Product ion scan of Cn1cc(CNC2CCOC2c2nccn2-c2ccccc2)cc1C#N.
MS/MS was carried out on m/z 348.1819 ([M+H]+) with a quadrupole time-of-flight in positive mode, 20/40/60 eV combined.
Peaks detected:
92.050(0.06)(C6H6N+) 103.029(0.02)(C6H3N2+) 119.061(1.00)(C7H7N2+) 212.118(0.04)(C13H14N3+) 275.129(0.06)(C17H15N4+) 330.171(0.03)(C20H20N5+) 348.182(0.15)(C20H22N5O+)
CCS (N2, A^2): 182.5
